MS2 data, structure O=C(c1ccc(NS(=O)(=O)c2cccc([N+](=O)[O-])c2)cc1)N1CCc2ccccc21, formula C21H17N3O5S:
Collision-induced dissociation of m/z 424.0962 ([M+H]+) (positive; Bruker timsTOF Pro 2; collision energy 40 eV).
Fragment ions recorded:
118.0654=2% (C8H8N+); 119.0368=15% (C7H5NO+); 119.0730=3% (C8H9N+); 120.0812=20% (C8H10N+); 128.0495=2% (C9H6N+); 146.0605=2% (C9H8NO+); 238.1103=13%; 259.0298=6%; 305.0230=100%; 307.0211=8%; 424.0957=3% (C21H18N3O5S+)
Ion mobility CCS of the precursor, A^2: 192.8
